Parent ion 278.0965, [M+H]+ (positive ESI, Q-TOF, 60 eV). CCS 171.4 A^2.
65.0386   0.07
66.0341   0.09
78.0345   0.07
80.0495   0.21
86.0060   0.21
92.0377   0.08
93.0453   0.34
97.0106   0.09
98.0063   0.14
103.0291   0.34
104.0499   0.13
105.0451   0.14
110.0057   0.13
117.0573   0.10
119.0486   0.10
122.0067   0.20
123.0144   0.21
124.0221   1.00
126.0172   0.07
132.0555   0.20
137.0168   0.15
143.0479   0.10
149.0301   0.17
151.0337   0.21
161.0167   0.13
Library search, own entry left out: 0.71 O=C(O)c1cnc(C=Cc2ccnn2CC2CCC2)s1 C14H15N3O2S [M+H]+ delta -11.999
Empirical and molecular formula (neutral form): C13H15N3O2S
Calculated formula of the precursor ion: C13H16N3O2S+
What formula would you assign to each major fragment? 161.0167 C8H5N2S+, 122.0067 C6H4NS+, 117.0573 C8H7N+, 110.0057 C5H4NS+, 105.0451 C6H5N2+, 104.0499 C7H6N+, 93.0453 C5H5N2+, 86.0060 C3H4NS+
Lost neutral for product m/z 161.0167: C5H11NO2
Any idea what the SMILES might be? c1(C=Cc2cnn(C(C)(C)C)c2)ncc(C(=O)O)s1
